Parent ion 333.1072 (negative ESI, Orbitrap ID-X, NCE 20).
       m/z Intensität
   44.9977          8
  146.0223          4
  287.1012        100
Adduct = [M+HCOO]-
Formula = C13H15F3N2O2
Smiles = O=C(NCC1CCCOC1)c1ccc(C(F)(F)F)nc1
